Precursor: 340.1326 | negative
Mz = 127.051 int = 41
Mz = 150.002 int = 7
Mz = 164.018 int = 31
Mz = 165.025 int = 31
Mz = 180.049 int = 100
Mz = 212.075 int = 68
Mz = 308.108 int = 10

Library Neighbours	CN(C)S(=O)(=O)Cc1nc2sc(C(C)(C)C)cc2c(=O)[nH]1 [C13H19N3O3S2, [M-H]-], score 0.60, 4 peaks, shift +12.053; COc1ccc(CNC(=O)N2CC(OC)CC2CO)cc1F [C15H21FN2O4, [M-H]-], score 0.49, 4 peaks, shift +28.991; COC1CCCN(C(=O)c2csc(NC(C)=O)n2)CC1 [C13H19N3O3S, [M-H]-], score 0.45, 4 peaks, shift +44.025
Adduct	[M-H]-
Candidate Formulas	C10H24ClN7O2S (-0.6 ppm), C15H23N3O4S (-3.1 ppm), C10H21ClFN7O3 (+6.0 ppm), C10H20F5N3O4 (+7.3 ppm); 53 CHNOPSFCl formulas within 10 ppm
Formula	C15H23N3O4S
Fragments	212.075 C10H14NO2S-, 180.049 C9H10NOS-, 127.051 C5H7N2O2-
Rdbe	6
Groups	ester; amide; methoxy; urea; thiophene
Smiles	CCNC(=O)CNC(=O)Nc1sc(C(C)(C)C)cc1C(=O)OC
Instrument	Bruker timsTOF Pro 2
Collision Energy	stepped 20/40/60 eV
Ccs	197.2
